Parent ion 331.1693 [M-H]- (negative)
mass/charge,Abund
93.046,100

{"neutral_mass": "332.1761", "candidate_formulas": "C8H23ClF2N10 (+0.6 ppm), C16H21FN6O (+1.5 ppm), C15H25FN2O5 (+5.5 ppm), C18H27F3S (-6.0 ppm), C16H26F2N2OS (+9.6 ppm); 34 CHNOPSFCl formulas within 10 ppm", "formula": "C16H21FN6O", "fragments": "93.046 C5H5N2-", "smiles": "Cn1cc(CN2CC(F)CC2CNC(=O)Nc2ccncc2)cn1", "instrument": "Bruker timsTOF Pro 2", "collision_energy": "40 eV", "ccs": "176.8"}
